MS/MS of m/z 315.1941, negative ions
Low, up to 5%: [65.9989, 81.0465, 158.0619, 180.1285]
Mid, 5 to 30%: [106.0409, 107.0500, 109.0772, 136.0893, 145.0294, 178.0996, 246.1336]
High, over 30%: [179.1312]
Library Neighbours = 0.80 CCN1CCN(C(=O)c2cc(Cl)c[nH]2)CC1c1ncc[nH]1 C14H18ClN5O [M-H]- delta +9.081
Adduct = [M-H]-
Formula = C16H24N6O
Fragments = 179.1312 C9H15N4-, 136.0893 C7H10N3-, 109.0772 C6H9N2-
Smiles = CCCn1cc(C(=O)N2CCN(CC)C(c3ncc[nH]3)C2)cn1
Instrument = Bruker timsTOF Pro 2
Collision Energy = 40 eV
Ccs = 174.9
